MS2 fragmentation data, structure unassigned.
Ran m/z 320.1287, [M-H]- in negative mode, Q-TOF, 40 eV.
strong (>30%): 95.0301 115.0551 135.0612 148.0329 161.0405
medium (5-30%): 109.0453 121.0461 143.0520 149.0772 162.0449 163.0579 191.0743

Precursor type [M-H]-; M(neutral) = 320.1287 + 1.0073 = 321.1360 Da.
A 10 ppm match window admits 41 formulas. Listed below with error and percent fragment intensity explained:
C13H16FN7O2 +3.2 ppm, 94%
C17H20FNO4 -5.2 ppm, 94%
C18H18F3NO +6.0 ppm, 93%
Candidates C17H20FNO4 and C13H16FN7O2 explain the spectrum equally; C17H20FNO4 is correct (-5.2 ppm, RDBE 8).
The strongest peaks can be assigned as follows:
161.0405 C10H6FO-, loss of C7H13NO3
148.0329 C9H5FO-, loss of C8H14NO3
135.0612 C9H8F-, loss of C8H11NO4
115.0551 C9H7-, loss of C8H12FNO4
95.0301 C6H4F-, loss of C11H15NO4
Fragment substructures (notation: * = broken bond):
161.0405 *C(=O)C1CC1c1cccc(F)c1
135.0612 *C1CC1c1cccc(F)c1
115.0551 *c1cccc(C2CC2*)c1
95.0301 *c1cccc(F)c1
Answer: C17H20FNO4, O=C(O)CN(C(=O)C1CC1c1cccc(F)c1)C1CCOCC1
